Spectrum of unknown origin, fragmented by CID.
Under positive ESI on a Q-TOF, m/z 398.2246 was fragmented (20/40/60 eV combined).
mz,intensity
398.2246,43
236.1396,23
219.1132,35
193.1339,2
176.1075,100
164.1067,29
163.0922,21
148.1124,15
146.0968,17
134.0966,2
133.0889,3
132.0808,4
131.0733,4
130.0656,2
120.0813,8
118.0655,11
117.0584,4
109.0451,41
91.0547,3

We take [M+H]+, so the intact neutral weighs 398.2246 - 1.0073 = 397.2173 Da.
Taking C23H28FN3O2 from the 56 candidates at 10 ppm (+1.9 ppm error, RDBE 11).
Assign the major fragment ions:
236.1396 C12H18N3O2+, loss of C11H11F
219.1132 C12H15N2O2+, loss of C11H14FN
176.1075 C11H14NO+, loss of C12H15FN2O
164.1067 C10H14NO+, loss of C13H15FN2O
163.0922 C11H12F+, loss of C12H17N3O2
146.0968 C10H12N+, loss of C13H17FN2O2
109.0451 C7H6F+, loss of C16H23N3O2; fluorobenzyl
In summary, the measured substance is O=C(NCc1ccccc1N1CCOCC1)NC1(c2ccc(F)cc2)CCCC1, of composition C23H28FN3O2.
